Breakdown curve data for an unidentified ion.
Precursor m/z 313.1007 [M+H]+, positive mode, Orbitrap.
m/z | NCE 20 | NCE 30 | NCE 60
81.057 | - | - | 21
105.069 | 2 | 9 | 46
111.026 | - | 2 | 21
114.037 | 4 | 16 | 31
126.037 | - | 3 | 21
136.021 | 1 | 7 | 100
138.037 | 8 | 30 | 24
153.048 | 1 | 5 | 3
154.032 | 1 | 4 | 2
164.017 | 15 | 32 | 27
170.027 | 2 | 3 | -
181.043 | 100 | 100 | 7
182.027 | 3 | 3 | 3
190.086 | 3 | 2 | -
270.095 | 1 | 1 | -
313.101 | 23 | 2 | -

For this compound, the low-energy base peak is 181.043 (C8H9N2OS+) and the high-energy base peak is 136.021 (C7H6NS+).
Which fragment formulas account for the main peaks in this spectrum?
181.043 C8H9N2OS+; 164.017 C8H6NOS+; 138.037 C7H8NS+; 136.021 C7H6NS+; 105.069 C8H9+
Determine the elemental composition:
C17H16N2O2S
Putative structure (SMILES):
Cc1ccc(CC(=O)Nc2cc(-c3ccc(C)s3)no2)cc1
Exam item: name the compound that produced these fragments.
2-(4-METHYLPHENYL)-N-[3-(5-METHYLTHIOPHEN-2-YL)-1,2-OXAZOL-5-YL]ACETAMIDE
